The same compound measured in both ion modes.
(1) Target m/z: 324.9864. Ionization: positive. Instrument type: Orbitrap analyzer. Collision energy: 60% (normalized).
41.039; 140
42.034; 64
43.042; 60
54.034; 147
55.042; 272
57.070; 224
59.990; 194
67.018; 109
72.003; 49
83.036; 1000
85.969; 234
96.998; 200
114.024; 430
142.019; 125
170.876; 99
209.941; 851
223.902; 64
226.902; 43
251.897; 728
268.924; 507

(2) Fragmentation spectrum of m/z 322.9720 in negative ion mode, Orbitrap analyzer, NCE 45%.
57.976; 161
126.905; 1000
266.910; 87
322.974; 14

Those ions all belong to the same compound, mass 323.9791 from 324.9864 as [M+H]+; 323.9793 from 322.9720 as [M-H]-.
What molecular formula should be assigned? C9H13IN2OS. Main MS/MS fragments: from the [M-H]- precursor, 266.910 C5H4IN2OS-; 126.905 I-. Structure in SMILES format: CCCCSc1nc(=O)c(I)c(C)[nH]1.
